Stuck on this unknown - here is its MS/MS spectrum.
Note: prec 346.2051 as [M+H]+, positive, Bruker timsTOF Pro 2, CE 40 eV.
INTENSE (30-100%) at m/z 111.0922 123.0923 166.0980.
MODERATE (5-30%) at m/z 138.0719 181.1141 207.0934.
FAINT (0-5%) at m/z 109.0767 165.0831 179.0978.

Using [M+H]+, the arithmetic 346.2051 - 1.0073 gives 345.1978 Da for M.
The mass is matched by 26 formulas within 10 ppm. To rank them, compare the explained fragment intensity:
C18H24FN5O +3.9 ppm, 100%
C15H25F2N5O2 +0.6 ppm, 97%
C16H29FN3O2P -0.9 ppm, 97%
C15H28FN5OS -5.9 ppm, 97%
C13H27N7O2S +9.1 ppm, 97%
Fragment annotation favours C18H24FN5O, with a +3.9 ppm error and RDBE of 9.
Main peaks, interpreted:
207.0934 C11H12FN2O+, loss of C7H13N3
181.1141 C10H14FN2+, loss of C8H11N3O
166.0980 C8H12N3O+, loss of C10H13FN2
138.0719 C8H9FN+, loss of C10H16N4O
111.0922 C6H11N2+, loss of C12H14FN3O
Suggested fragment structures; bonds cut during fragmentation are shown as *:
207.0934 *C(=O)N1CCN(c2ccccc2F)CC1
181.1141 *N1CCN(c2ccccc2F)CC1
166.0980 *C(=O)NCc1c(C)nn(C)c1C
111.0922 *c1c(C)nn(C)c1C
Identity: 4-(2-fluorophenyl)-N-[(1,3,5-trimethyl-1H-pyrazol-4-yl)methyl]piperazine-1-carboxamide, C18H24FN5O, structure Cc1nn(C)c(C)c1CNC(=O)N1CCN(c2ccccc2F)CC1.
